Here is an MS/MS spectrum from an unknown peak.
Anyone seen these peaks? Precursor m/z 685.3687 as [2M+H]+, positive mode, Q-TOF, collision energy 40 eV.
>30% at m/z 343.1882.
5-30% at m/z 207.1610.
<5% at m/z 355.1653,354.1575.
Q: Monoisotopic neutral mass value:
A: 342.1804
Q: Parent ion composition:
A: C34H45N12O4+
Q: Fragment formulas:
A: 343.1882 C17H23N6O2+; 207.1610 C11H19N4+
Q: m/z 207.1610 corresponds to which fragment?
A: C11H19N4+
Q: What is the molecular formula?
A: C17H22N6O2
Q: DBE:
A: 10
Q: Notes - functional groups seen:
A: secondary amine, furan
Q: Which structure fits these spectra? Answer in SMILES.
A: CC(C)c1nnc2n1CC(CNCc1nc(-c3ccco3)no1)CC2
